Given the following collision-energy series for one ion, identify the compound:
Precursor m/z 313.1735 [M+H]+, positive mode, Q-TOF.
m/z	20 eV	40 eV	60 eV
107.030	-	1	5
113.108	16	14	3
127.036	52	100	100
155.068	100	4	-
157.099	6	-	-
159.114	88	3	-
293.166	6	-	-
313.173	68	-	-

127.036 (C7H5F2+) becomes the base peak at high energy, while 155.068 (C9H9F2+) holds that role at low energy.
1. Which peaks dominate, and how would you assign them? 159.114 C7H15N2O2+, 155.068 C9H9F2+, 127.036 C7H5F2+, 113.108 C6H13N2+
2. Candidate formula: C16H22F2N2O2
3. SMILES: CCC(c1ccc(F)cc1F)N1CCN(C(C)C(=O)O)CC1
